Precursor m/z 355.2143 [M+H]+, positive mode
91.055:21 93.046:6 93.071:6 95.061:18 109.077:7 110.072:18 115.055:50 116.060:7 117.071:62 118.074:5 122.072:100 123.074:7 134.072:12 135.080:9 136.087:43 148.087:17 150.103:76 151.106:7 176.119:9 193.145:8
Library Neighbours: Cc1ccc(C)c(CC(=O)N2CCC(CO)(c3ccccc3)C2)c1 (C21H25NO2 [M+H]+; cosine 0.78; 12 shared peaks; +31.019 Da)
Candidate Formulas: C20H26N4O2 (+4.1 ppm), C16H31FO7 (+4.6 ppm), C17H36ClO3P (-5.7 ppm); 36 CHNOPSFCl formulas within 10 ppm
Formula: C20H26N4O2
Groups: amide; alcohol; benzene ring
Smiles: Cc1ccc(N2CCCN(C(=O)C(C)(O)Cc3ccccc3)CC2)nn1
Instrument: Bruker timsTOF Pro 2
Collision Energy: 60 eV
Ccs: 180.0
